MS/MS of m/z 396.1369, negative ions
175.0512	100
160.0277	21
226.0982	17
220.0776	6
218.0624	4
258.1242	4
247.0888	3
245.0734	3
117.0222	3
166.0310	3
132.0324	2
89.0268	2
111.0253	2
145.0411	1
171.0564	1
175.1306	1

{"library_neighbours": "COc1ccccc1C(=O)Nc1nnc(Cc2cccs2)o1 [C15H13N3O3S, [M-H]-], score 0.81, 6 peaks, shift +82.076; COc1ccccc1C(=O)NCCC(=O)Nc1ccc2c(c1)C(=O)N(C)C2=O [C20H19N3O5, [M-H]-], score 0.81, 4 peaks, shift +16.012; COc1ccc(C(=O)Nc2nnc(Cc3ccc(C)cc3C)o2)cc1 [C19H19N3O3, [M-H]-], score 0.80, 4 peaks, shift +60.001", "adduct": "[M-H]-", "neutral_mass": "397.1438", "formula": "C21H20FN3O4", "precursor_ion": "C21H19FN3O4-", "smiles": "n1c(C2CCN(C(=O)c3ccc(O)cc3F)CC2)noc1-c1ccccc1OC", "instrument": "Bruker timsTOF Pro 2", "collision_energy": "40 eV", "ccs": "208.4"}
